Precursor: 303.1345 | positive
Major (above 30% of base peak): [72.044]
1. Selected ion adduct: [M+H]+
2. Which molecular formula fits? C16H18N2O4
3. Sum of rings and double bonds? 9
4. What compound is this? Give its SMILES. CN(C)C(=O)Oc1ccc2ccc(OC(=O)N(C)C)cc2c1
5. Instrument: Bruker timsTOF Pro 2
6. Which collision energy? 60 eV
7. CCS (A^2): 177.9
